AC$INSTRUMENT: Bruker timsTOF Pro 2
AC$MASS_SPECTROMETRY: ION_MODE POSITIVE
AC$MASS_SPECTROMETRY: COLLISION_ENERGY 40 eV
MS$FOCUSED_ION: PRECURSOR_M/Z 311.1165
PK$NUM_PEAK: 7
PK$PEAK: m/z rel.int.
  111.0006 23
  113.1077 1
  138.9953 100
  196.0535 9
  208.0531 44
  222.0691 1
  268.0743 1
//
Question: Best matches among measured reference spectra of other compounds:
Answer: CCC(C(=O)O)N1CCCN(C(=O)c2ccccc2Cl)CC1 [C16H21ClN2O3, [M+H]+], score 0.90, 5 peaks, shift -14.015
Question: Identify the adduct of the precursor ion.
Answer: [M+H]+
Question: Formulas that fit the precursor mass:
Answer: C15H19ClN2O3 (+2.6 ppm), C13H21ClF2N2S (+3.3 ppm), C18H15FN2O2 (-8.2 ppm); 46 CHNOPSFCl formulas within 10 ppm
Question: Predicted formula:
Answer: C15H19ClN2O3
Question: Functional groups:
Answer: carboxylic acid; amide; tertiary amine; benzene ring; aryl chloride
Question: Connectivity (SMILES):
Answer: O=C(O)CCN1CCCN(C(=O)c2cccc(Cl)c2)CC1
